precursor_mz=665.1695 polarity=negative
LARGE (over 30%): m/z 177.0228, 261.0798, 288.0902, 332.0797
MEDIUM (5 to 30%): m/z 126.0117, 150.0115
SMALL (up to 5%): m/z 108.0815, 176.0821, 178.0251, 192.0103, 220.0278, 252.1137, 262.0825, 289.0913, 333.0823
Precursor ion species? [2M-H]-
Enter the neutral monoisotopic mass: 333.0880
Neutral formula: C16H16ClN3O3
Give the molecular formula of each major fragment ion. 288.0902 C15H15ClN3O-, 252.1137 C15H14N3O-, 177.0228 C9H6ClN2-
Functional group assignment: carboxylic acid; amide; benzene ring; pyrazole; aryl chloride
Structure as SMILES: CC(NC(=O)c1cnn(-c2cccc(Cl)c2)c1)(C(=O)O)C1CC1
Instrument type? Bruker timsTOF Pro 2
Collision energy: 60 eV
Collision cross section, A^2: 256.1
